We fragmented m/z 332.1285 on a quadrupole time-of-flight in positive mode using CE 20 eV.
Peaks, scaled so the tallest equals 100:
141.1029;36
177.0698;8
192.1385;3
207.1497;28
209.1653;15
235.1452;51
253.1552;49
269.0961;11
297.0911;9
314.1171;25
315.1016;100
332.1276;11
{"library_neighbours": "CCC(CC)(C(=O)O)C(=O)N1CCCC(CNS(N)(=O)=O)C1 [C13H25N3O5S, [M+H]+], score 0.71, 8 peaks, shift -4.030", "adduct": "[M+H]+", "formula": "C13H21N3O5S", "precursor_ion": "C13H22N3O5S+", "neutral_losses": "H3N (ammonia) to 315.1016", "smiles": "NS(=O)(=O)NCC1CCCN(C(=O)C2(C(=O)O)CC=CC2)C1"}
